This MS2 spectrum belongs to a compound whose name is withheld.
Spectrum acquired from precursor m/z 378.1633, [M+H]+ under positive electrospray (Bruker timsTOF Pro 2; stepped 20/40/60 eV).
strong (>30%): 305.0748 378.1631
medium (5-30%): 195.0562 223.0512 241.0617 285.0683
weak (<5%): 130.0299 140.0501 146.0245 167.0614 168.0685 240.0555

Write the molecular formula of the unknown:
C19H21F2N3O3
Predicted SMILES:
CC(C)(C)NC(=O)c1ccccc1NC(=O)c1ccnc(OCC(F)F)c1
